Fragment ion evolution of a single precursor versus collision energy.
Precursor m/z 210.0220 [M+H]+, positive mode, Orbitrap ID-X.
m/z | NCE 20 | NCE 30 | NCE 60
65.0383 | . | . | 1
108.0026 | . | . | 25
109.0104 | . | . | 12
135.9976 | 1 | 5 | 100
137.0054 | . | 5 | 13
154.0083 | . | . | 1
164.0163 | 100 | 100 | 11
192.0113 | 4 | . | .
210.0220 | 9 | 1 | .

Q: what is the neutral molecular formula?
C9H7NO3S
Tentative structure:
s1c2ccccc2c(=O)n1CC(=O)O
